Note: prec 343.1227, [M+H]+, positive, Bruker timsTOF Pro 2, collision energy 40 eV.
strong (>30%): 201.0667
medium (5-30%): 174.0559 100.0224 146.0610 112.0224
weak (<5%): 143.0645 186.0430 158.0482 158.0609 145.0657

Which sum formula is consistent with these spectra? C17H18N4O2S
State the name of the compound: 3-(4-methoxyphenyl)-N-methyl-N-[(4-methyl-1,3-thiazol-2-yl)methyl]-1H-pyrazole-4-carboxamide
Inferred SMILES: COc1ccc(-c2n[nH]cc2C(=O)N(C)Cc2nc(C)cs2)cc1
